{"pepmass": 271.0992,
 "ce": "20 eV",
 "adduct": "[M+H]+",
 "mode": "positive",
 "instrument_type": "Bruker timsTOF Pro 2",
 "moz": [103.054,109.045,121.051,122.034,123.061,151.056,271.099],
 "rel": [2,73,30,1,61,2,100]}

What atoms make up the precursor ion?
C14H12FN4O+
Fragment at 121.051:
C5H5N4+
Chemical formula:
C14H11FN4O
Substructure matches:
benzene ring, aryl fluoride
Annotation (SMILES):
c1cnc(-c2noc(CCc3ccc(F)cc3)n2)cn1
